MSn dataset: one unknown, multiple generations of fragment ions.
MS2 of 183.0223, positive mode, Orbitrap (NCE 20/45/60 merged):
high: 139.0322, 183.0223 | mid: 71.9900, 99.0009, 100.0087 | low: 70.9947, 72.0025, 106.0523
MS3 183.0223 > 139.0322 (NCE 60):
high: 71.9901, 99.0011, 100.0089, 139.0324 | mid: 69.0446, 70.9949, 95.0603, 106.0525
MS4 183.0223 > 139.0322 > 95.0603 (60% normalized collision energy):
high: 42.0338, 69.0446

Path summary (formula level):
C7H7N2O2S+ -(CO2)-> C6H7N2S+ -(CS)-> C5H7N2+
{"adduct": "[M+H]+", "formula": "C7H6N2O2S", "smiles": "Cc1csc2ncc(C(=O)O)n12"}
